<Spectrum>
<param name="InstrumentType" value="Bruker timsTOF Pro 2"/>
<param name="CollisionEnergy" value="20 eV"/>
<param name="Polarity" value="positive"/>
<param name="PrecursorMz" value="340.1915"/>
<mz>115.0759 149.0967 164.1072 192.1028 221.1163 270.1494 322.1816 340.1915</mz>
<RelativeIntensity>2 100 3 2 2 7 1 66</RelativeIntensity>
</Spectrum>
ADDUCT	[M+H]+
FORMULA	C21H25NO3
FRAGMENTS	270.1494 C17H20NO2+; 164.1072 C10H14NO+; 149.0967 C10H13O+
RDBE	10
SMILES	COc1ccc(C(C)(C)C(=O)N2CCOC(c3ccccc3)C2)cc1
NAME	2-(4-methoxyphenyl)-2-methyl-1-(2-phenylmorpholin-4-yl)propan-1-one
